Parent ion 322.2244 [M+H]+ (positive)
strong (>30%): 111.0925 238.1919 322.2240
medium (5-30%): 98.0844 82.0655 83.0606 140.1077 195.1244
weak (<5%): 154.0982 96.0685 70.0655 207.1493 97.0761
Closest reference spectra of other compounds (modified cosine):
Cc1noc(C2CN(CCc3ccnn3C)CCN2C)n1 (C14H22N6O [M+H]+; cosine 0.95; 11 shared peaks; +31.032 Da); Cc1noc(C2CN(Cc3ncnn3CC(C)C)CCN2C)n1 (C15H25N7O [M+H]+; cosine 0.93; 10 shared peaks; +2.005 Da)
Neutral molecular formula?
C16H27N5O2
Propose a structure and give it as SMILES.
Cc1noc(C2CN(CC3CCCCN(C)C3=O)CCN2C)n1
What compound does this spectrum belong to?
1-methyl-3-{[4-methyl-3-(3-methyl-1,2,4-oxadiazol-5-yl)piperazin-1-yl]methyl}azepan-2-one
MS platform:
Bruker timsTOF Pro 2
Which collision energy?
20/40/60 eV combined
CCS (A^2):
172.2
